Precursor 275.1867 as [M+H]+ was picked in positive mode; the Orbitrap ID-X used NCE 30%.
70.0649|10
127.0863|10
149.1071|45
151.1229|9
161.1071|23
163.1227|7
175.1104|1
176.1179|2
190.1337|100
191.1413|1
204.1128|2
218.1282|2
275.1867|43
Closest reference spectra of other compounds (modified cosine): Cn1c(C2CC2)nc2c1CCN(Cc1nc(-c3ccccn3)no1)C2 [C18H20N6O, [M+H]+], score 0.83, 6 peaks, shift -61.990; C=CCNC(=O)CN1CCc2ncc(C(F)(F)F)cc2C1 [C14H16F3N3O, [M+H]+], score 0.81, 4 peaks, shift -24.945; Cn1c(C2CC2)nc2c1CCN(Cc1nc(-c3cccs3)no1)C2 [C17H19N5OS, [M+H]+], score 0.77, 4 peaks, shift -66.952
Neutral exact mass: 274.1794
Formula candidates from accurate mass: C15H22N4O (+0.2 ppm), C15H30S2 (+1.9 ppm), C10H22F4N4 (+5.0 ppm); 4 CHNOPSFCl formulas within 5 ppm
What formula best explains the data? C15H22N4O
Which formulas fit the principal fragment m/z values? 190.1337 C11H16N3+; 163.1227 C10H15N2+; 161.1071 C10H13N2+; 151.1229 C9H15N2+; 149.1071 C9H13N2+; 127.0863 C6H11N2O+; 70.0649 C4H8N+
Structure, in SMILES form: C=CCNC(=O)CN1CCc2ccnc(N(C)C)c2C1
